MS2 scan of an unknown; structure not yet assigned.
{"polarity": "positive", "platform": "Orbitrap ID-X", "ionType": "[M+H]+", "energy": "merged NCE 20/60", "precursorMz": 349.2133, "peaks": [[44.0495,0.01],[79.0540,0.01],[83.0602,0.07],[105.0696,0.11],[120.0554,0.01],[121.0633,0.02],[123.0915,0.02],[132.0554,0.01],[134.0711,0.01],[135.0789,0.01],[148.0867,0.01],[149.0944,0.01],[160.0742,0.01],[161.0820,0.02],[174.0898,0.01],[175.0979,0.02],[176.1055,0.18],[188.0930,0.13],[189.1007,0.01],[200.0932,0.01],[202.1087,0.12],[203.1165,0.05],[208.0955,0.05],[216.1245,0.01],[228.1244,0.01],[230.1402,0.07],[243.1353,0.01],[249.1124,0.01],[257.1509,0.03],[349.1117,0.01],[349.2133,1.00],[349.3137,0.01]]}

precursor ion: C20H25N6+
fragments: 202.1087 C10H12N5+; 188.0930 C9H10N5+; 176.1055 C9H12N4+
formula: C20H24N6
rdbe: 12
groups: tertiary amine, benzene ring, piperazine, imidazole, pyrimidine
smiles: Cc1nccn1-c1cc(N2CCN(CCc3ccccc3)CC2)ncn1
